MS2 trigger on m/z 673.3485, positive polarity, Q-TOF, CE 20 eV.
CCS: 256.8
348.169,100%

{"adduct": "[2M+Na]+", "neutral_mass": "325.1790", "formula": "C19H23N3O2"}
